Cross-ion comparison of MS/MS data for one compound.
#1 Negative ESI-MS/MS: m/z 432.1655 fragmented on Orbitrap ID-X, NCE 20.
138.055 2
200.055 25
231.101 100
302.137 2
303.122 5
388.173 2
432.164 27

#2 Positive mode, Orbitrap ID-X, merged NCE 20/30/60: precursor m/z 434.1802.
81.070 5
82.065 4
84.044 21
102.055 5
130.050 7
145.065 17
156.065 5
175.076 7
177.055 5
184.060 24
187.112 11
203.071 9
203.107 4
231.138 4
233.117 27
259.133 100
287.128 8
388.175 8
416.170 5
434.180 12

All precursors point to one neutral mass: 433.1728 from 432.1655 as [M-H]-, 433.1729 from 434.1802 as [M+H]+.
Q: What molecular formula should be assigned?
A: C22H27NO8
Q: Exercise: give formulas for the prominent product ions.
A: from the [M+H]+ precursor, 259.133 C16H19O3+, 233.117 C14H17O3+, 184.060 C8H10NO4+, 145.065 C10H9O+, 84.044 C4H6NO+
Q: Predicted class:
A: Organic acids and derivatives > Carboxylic acids and derivatives
Q: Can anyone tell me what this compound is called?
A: EiM07-16994
Q: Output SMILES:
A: CCCCc1cc(=O)oc2c(C)c(OC(C)C(=O)NC(CCC(=O)O)C(=O)O)ccc12
